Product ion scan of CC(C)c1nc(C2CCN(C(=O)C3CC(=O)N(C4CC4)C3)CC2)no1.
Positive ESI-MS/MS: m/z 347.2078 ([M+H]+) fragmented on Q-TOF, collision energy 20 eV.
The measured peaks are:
# mz|Relative|annotation
70.065|0.166|C4H8N+
152.071|0.023|C8H10NO2+
196.146|0.093|C10H18N3O+
250.153|0.026|C13H20N3O2+
277.167|0.041|C14H21N4O2+
278.151|1.000|C14H20N3O3+
290.151|0.170|C15H20N3O3+
318.182|0.746|C17H24N3O3+
347.209|0.850|C18H27N4O3+
CCS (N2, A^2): 188.8
